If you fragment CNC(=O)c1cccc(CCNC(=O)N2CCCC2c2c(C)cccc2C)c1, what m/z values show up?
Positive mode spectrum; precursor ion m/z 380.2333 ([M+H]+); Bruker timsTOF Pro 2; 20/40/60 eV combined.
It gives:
5 to 30%: m/z 274.155, 105.070
over 30%: m/z 380.234, 179.118, 162.092, 159.117, 148.076, 70.066
Collision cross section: 184.1
